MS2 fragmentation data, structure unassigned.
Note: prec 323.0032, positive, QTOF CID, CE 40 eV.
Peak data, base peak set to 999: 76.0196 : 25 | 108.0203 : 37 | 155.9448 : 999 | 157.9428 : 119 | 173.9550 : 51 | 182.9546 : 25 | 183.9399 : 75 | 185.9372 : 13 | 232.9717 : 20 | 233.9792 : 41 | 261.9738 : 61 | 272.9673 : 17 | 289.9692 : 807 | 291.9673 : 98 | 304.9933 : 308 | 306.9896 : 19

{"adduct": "[M+H]+", "fragments": "304.9933 C13H10BrN2O2+, 289.9692 C12H7BrN2O2+, 155.9448 C5H3BrN+", "formula": "C13H11BrN2O3", "smiles": "COc1cccc(NC(=O)c2ccc(Br)cn2)c1O", "name": "5-bromo-N-(2-hydroxy-3-methoxyphenyl)pyridine-2-carboxamide"}
